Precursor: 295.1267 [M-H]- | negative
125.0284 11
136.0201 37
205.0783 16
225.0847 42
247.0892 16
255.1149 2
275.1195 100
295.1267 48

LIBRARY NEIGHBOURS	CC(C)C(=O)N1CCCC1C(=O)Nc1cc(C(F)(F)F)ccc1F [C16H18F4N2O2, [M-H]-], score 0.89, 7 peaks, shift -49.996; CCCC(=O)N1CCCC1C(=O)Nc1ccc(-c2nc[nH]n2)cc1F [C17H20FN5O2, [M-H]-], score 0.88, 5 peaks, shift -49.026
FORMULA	C15H18F2N2O2
FRAGMENTS	275.1195 C15H16FN2O2-; 247.0892 C13H12FN2O2-; 225.0847 C11H11F2N2O-; 205.0783 C11H10FN2O-; 136.0201 C7H3FNO-
SMILES	CC(C)C(=O)N1CCCC1C(=O)Nc1ccc(F)cc1F
INSTRUMENT	Bruker timsTOF Pro 2
COLLISION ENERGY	20 eV
CCS	167.8
